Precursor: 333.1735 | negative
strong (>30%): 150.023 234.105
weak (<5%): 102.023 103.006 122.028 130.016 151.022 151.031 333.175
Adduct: [M-H]-
Formula: C17H23FN4O2
Fragments: 234.105 C12H13FN3O-; 151.031 C7H4FN2O-; 150.023 C7H3FN2O-
Smiles: CC(C)(C)NC(=O)N1CCC(Nc2nc3cc(F)ccc3o2)CC1
Instrument: Bruker timsTOF Pro 2
Collision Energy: 20/40/60 eV combined
Ccs: 195.8
